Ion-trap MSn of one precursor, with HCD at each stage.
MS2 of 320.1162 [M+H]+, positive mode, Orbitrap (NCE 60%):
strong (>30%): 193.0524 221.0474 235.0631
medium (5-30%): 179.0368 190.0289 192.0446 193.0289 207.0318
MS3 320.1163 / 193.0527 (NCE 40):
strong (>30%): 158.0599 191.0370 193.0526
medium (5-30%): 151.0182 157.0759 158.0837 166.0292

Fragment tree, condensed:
C16H19ClN3O2+, minus C6H9NO2 gives C10H10ClN2+
Formula: C16H18ClN3O2
Smiles: COc1ccc2ncc(Cl)c(N(C)CC(=O)NC3CC3)c2c1
